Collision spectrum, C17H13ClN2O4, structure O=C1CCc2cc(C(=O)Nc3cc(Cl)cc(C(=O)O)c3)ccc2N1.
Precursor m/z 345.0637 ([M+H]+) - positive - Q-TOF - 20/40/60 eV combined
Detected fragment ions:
+++ (30-100%) | 174.055 [C10H8NO2+]
++ (5-30%) | 345.064 [C17H14ClN2O4+] 146.060 [C9H8NO+] 118.065 [C8H8N+] 117.058 [C8H7N+] 91.054 [C7H7+]
+ (0-5%) | 327.053 [C17H12ClN2O3+] 148.075 [C9H10NO+] 104.050 [C7H6N+]
